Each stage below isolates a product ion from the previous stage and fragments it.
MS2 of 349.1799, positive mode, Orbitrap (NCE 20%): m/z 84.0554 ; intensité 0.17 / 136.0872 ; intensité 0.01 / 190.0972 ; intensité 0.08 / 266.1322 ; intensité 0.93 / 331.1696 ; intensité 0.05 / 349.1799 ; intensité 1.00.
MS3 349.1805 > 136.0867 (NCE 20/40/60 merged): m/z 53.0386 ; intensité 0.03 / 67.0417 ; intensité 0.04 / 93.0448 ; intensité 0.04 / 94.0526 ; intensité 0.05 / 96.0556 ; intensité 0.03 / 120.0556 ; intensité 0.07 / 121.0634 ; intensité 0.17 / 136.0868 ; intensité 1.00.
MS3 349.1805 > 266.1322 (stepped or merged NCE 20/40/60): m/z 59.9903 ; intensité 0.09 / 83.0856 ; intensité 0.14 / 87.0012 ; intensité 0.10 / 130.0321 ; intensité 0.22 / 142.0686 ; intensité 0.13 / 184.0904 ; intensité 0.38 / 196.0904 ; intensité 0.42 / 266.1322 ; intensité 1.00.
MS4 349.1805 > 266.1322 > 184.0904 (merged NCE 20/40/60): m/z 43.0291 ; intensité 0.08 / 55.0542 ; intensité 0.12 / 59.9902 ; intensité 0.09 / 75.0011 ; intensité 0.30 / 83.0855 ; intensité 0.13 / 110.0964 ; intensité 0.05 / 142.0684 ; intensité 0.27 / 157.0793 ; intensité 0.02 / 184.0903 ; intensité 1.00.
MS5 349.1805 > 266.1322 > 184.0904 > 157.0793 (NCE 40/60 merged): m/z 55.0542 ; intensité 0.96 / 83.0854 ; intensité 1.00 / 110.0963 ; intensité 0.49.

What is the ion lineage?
C16H25N6OS+ -(C9H15N3OS)-> C7H10N3+
C16H25N6OS+ -(C3H5N3)-> C13H20N3OS+ -(C5H6O)-> C8H14N3S+ -(CHN)-> C7H13N2S+
Ion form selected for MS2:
[M+H]+
What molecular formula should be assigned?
C16H24N6OS
Top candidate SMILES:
Cn1ncnc1C1(O)CCN(c2nc(C3CCCCC3)ns2)CC1
